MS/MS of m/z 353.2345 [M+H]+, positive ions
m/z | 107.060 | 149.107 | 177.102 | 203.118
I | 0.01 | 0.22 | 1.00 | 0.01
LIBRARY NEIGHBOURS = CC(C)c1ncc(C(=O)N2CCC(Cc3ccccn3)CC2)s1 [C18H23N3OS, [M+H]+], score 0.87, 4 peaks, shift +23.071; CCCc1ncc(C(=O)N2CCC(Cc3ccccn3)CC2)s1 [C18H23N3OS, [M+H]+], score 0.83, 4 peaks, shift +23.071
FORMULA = C21H28N4O
FRAGMENTS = 177.102 C10H13N2O+, 149.107 C9H13N2+
SMILES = CCCn1ncc(C(=O)NCC2CCN(c3ccccc3)C2)c1C1CC1
INSTRUMENT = Orbitrap ID-X
COLLISION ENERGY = 30% (normalized)
